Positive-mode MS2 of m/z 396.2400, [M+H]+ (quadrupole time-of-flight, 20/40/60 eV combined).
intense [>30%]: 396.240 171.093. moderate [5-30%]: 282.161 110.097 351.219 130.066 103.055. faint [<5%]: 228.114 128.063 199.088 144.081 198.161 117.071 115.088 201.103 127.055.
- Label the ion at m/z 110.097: C7H12N+
- Anyone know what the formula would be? C22H29N5O2
- RDB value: 11
- What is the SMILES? Cc1nn(CC(=O)N2CCC(N3CCCC3C(N)=O)CC2)cc1-c1ccccc1
